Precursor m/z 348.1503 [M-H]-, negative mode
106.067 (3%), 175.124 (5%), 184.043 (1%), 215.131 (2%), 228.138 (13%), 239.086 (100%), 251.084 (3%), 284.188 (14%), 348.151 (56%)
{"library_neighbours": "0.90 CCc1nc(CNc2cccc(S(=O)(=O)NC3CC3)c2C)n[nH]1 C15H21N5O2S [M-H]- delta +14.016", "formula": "C16H23N5O2S", "fragments": "251.084 C12H15N2O2S-; 239.086 C11H15N2O2S-", "groups": "aniline nitrogen, sulfonamide, benzene ring", "smiles": "CCc1nc(CNc2ccc(C)c(S(=O)(=O)NC3CC3)c2C)n[nH]1", "instrument": "Bruker timsTOF Pro 2", "collision_energy": "20 eV", "ccs": "178.6"}
